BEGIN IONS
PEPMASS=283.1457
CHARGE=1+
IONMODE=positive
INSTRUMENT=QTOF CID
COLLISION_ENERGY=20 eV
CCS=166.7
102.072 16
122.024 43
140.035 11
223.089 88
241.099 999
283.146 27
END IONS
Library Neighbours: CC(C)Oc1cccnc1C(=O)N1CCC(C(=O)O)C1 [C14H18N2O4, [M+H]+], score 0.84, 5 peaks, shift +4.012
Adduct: [M+H]+
Candidate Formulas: C15H23O3P (-0.2 ppm), C7H19FN8OS (-0.8 ppm), C14H19FN2O3 (+1.6 ppm), C10H18N8S (+3.2 ppm); 23 CHNOPSFCl formulas within 10 ppm
Formula: C14H19FN2O3
Precursor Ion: C14H20FN2O3+
Smiles: CC(C)Oc1cc(C(=O)N2CC(F)CC2CO)ccn1
